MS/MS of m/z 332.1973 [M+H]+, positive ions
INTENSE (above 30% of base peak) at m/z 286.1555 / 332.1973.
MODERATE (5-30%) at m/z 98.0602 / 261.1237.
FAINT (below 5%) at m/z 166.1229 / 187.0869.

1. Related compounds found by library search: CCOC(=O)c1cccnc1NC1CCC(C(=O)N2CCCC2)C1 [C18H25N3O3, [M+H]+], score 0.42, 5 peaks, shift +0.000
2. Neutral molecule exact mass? 331.1896
3. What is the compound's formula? C18H25N3O3
4. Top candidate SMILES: CCOC(=O)c1cccnc1N1CCC(C(=O)N2CCCC2)CC1
5. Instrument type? Orbitrap ID-X
6. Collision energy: 20% (normalized)
